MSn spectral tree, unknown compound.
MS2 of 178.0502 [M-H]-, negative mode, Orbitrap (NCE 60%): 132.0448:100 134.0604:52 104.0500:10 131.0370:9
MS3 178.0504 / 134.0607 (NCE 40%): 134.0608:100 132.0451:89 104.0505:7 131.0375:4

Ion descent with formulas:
C9H8NO3-, minus CO2 gives C8H8NO-
- What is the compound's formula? C9H9NO3
- Identify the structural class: Pyridines and derivatives
- Inferred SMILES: O=C(O)c1cc2c([nH]c1=O)CCC2
- What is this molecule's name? 2-hydroxy-6,7-dihydro-5H-cyclopenta[b]pyridine-3-carboxylic acid
